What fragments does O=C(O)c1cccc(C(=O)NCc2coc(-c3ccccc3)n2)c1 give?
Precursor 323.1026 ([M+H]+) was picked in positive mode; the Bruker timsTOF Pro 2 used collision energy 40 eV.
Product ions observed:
103.055	100
149.024	85	C8H5O3+
121.029	32	C7H5O2+
130.066	20	C9H8N+
105.034	6	C7H5O+
157.077	6	C10H9N2+
158.061	6	C10H8NO+
77.040	6	C6H5+
148.040	3	C8H6NO2+
Ion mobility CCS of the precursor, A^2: 179.1
